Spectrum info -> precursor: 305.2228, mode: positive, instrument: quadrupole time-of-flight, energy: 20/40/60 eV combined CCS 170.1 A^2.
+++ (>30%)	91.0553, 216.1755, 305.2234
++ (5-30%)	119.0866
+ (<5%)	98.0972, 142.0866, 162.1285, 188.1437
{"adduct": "[M+H]+", "precursor_ion": "C18H29N2O2+", "diagnostic_ions": "91.0553 = benzyl/tropylium", "formula": "C18H28N2O2", "smiles": "CC(CN1CCCC(N(C)CC(=O)O)CC1)c1ccccc1"}
